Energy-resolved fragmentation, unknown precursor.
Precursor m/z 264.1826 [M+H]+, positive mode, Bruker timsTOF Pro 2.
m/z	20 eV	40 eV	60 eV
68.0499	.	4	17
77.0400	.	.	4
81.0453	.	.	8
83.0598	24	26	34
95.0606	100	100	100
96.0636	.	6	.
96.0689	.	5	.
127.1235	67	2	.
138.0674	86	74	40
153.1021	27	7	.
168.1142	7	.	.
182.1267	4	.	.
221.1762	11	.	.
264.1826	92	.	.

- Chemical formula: C13H21N5O
- SMILES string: CN1CC2CN(C(=O)NCc3cncn3C)CC2C1
